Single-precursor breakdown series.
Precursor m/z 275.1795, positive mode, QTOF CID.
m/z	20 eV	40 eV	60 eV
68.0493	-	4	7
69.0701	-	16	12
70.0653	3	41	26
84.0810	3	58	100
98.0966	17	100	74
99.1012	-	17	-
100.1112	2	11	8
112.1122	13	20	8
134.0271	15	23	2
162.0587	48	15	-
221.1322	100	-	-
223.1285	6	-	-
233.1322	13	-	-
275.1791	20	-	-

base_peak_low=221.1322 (C9H21N2O2S+); base_peak_high=84.0810 (C5H10N+)
1. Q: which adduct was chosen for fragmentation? [M+H]+
2. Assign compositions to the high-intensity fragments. 233.1322 C10H21N2O2S+; 221.1322 C9H21N2O2S+; 162.0587 C6H12NO2S+; 134.0271 C4H8NO2S+; 112.1122 C7H14N+; 100.1112 C6H14N+; 98.0966 C6H12N+; 84.0810 C5H10N+
3. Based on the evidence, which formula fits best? C13H26N2O2S
4. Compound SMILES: CCCN(CC1CC1)S(=O)(=O)N1CCCC(C)C1
